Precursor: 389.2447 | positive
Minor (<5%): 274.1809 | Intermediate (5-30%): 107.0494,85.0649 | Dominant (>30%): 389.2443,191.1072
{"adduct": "[M+H]+", "formula": "C22H32N2O4", "fragments": "191.1072 C12H15O2+, 107.0494 C7H7O+, 85.0649 C5H9O+", "diagnostic_ions": "107.0494 = hydroxybenzyl", "smiles": "O=C(C1CCCCN1Cc1ccc(OCC2CCCO2)cc1)N1CCOCC1", "instrument": "Bruker timsTOF Pro 2", "collision_energy": "20 eV", "ccs": "200.5"}
